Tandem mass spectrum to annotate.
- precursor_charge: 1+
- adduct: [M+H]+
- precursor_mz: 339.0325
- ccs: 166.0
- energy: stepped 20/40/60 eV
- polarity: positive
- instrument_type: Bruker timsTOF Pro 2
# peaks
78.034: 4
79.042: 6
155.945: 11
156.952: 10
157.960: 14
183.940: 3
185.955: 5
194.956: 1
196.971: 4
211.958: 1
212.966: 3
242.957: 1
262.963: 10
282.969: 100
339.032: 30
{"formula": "C12H14BrF3N2O", "groups": "amide; pyridine; trifluoromethyl; aryl bromide", "smiles": "CC(C)(C)N(CC(F)(F)F)C(=O)c1cncc(Br)c1", "name": "5-bromo-N-tert-butyl-N-(2,2,2-trifluoroethyl)pyridine-3-carboxamide"}
